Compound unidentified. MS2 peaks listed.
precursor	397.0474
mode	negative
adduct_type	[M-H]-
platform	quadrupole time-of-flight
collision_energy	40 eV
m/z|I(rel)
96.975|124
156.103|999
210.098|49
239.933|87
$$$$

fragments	239.933 C9H3ClNOS2-, 156.103 C8H14NO2-
formula	C17H19ClN2O3S2
rdbe	9
groups	carboxylic acid, amide, piperidine, thiophene, thiazole, aryl chloride
smiles	O=C(O)CCC1CCCN(C(=O)Cc2csc(-c3ccc(Cl)s3)n2)C1
name	3-(1-{2-[2-(5-chlorothiophen-2-yl)-1,3-thiazol-4-yl]acetyl}piperidin-3-yl)propanoic acid
